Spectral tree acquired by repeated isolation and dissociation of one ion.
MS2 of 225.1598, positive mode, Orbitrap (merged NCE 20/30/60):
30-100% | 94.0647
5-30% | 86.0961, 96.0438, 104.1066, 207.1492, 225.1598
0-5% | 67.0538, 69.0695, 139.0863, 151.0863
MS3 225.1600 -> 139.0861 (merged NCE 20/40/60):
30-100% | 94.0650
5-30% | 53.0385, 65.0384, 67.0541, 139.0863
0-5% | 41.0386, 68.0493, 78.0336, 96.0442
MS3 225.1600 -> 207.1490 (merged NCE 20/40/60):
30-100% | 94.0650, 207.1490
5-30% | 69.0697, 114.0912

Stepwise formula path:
C12H21N2O2+ -(C5H10O)-> C7H11N2O+
C12H21N2O2+ -(H2O)-> C12H19N2O+
Q: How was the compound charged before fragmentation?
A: [M+H]+
Q: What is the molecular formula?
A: C12H20N2O2
Q: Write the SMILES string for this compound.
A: CC(C)C(CO)NC(=O)C(C)n1cccc1
